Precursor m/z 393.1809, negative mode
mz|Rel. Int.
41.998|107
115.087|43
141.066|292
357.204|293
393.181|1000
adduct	[M+Cl]-
formula	C18H26N6O2
fragments	357.204 C18H25N6O2-, 115.087 C5H11N2O-, 41.998 CNO-
smiles	CCCc1c(NC(=O)NC(CCC)C(N)=O)cnn1-c1cc(C)ccn1
instrument	Orbitrap ID-X
collision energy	stepped or merged NCE 15/20/60
